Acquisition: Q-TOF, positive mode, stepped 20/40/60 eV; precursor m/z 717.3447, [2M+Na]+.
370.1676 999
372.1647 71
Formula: C17H25N5OS
Fragments: 370.1676 C17H25N5NaOS+
Rdbe: 8
